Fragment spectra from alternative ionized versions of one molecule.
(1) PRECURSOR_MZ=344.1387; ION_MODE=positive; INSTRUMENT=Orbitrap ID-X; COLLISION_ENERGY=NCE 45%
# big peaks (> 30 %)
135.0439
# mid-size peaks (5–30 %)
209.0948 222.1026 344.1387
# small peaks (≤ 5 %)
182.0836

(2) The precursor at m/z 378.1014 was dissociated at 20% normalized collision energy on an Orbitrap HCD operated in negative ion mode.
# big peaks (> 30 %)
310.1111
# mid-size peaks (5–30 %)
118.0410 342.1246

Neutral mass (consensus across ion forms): 343.1314 from 344.1387 as [M+H]+, 343.1320 from 378.1014 as [M+Cl]-
{"formula": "C21H17N3O2", "fragments": "from the [M+H]+ precursor, 222.1026 C14H12N3+; 209.0948 C13H11N3+; 135.0439 C8H7O2+", "smiles": "c1cc(NCc2ccc3c(c2)OCO3)cc(-c2nc3ccccc3[nH]2)c1"}
